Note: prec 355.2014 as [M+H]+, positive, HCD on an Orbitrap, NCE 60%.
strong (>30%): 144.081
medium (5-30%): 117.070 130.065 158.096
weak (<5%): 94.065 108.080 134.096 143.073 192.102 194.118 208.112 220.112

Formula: C21H26N2O3
Precursor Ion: C21H27N2O3+
Fragments: 144.081 C10H10N+, 130.065 C9H8N+, 117.070 C9H9+
Class: Alkaloids and derivatives > Yohimbine alkaloids
Np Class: Alkaloids / Tryptophan alkaloids
Smiles: c1ccc2[nH]c3c(c2c1)CCN1CC2CCC(O)C(C(=O)OC)C2CC31
Name: .beta.-Yohimbine
Reported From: Catharanthus roseus, Rauvolfia serpentina, among others
